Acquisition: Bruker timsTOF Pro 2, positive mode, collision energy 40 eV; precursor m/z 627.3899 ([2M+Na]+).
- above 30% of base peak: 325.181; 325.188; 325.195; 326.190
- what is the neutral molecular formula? C18H26N2O2
- rdbe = 7
